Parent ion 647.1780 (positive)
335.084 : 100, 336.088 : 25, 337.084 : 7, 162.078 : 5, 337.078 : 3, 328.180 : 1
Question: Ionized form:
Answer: [2M+Na]+
Question: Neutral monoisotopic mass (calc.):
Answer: 312.0944
Question: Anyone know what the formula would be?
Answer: C14H17FN2O3S
Question: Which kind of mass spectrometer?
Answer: Bruker timsTOF Pro 2
Question: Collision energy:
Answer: 20/40/60 eV combined
Question: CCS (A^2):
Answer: 247.3
